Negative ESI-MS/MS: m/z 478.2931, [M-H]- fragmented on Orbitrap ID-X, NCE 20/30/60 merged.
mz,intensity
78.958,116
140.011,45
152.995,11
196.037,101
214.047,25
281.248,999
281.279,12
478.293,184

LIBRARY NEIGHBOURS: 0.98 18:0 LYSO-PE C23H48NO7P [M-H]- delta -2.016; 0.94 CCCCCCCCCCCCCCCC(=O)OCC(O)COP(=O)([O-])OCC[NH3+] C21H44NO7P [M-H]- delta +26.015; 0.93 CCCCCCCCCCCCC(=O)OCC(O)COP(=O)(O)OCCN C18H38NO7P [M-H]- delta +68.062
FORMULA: C23H46NO7P
FRAGMENTS: 281.248 C18H33O2-, 140.011 C2H7NO4P-, 78.958 O3P-
CLASS: Lipids and lipid-like molecules / Glycerophospholipids
NAME: LPE 18:1
SMILES: CCCCCCCCC=CCCCCCCCC(=O)OCC(O)COP(=O)(O)OCCN
